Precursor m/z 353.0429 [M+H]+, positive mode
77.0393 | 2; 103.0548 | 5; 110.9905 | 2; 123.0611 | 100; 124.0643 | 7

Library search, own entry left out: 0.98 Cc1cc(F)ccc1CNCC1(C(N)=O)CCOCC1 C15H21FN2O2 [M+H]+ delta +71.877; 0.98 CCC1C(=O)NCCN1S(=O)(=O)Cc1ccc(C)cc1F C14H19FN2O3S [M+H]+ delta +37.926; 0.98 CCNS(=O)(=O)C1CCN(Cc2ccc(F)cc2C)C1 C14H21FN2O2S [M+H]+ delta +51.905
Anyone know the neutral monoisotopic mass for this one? 352.0352
Which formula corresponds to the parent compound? C15H13FN2O3S2
Product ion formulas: 123.0611 C8H8F+
What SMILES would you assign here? Cc1cc(F)ccc1CS(=O)(=O)Cc1noc(-c2ccsc2)n1
Identify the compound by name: 3-{[(4-fluoro-2-methylphenyl)methanesulfonyl]methyl}-5-(thiophen-3-yl)-1,2,4-oxadiazole
MS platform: Bruker timsTOF Pro 2
CE: 40 eV
CCS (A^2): 168.3
